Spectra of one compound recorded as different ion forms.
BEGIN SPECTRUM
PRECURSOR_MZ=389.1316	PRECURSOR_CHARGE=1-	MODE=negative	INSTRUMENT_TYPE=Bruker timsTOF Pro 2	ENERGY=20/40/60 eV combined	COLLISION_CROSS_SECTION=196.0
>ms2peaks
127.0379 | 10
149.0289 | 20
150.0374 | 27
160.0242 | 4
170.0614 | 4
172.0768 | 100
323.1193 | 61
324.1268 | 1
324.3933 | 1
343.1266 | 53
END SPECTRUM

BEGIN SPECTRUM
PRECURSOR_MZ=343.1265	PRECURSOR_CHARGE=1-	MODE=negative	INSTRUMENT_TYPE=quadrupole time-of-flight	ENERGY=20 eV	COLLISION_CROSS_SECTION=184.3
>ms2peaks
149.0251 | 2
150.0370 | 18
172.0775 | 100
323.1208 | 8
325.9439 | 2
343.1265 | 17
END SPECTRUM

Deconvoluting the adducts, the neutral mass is 344.1334 from 389.1316 as [M+HCOO]-, 344.1338 from 343.1265 as [M-H]-.
1. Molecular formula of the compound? C19H18F2N2O2
2. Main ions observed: from the [M+HCOO]- precursor, 343.1266 C19H17F2N2O2-, 323.1193 C19H16FN2O2-, 172.0768 C11H10NO-, 170.0614 C11H8NO-, 127.0379 C7H5F2-
3. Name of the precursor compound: 2-(2,6-difluorophenyl)-N-[1-(2-oxo-1,2,3,4-tetrahydroquinolin-6-yl)ethyl]acetamide
4. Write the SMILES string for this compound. CC(NC(=O)Cc1c(F)cccc1F)c1ccc2c(c1)CCC(=O)N2
